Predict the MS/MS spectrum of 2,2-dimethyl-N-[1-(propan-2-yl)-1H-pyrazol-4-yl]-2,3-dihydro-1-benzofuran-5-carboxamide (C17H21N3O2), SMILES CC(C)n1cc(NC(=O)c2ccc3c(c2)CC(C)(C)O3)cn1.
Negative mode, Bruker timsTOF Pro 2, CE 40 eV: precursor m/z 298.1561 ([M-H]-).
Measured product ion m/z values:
tall, >30%: 255.1021, 108.0204
medium, 5-30%: 298.1562, 228.0904, 202.0874, 147.0819, 146.0738
short, <5%: 271.1455, 254.0941
